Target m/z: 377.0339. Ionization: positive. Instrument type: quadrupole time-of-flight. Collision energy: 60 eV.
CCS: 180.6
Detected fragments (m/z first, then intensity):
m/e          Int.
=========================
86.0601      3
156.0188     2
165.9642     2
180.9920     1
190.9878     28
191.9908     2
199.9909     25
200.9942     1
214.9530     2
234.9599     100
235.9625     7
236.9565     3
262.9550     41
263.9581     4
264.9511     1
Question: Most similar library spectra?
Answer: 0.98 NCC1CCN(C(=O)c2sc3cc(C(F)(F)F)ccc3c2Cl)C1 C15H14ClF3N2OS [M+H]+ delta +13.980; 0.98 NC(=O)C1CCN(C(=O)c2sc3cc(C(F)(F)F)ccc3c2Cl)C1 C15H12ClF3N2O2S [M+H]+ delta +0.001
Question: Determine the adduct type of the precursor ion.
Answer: [M+H]+
Question: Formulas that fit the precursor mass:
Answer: C15H12ClF3N2O2S (+1.6 ppm), C16H5FN8OS (-6.6 ppm), C14H10ClN6O3P (+6.8 ppm); 204 CHNOPSFCl formulas within 10 ppm
Question: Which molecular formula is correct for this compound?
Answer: C15H12ClF3N2O2S
Question: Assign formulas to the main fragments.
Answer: 262.9550 C10H3ClF3OS+, 234.9599 C9H3ClF3S+
Question: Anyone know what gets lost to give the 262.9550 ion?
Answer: C5H10N2O
Question: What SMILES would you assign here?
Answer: c1cc2c(Cl)c(C(=O)N3CC(C(=O)NC)C3)sc2cc1C(F)(F)F
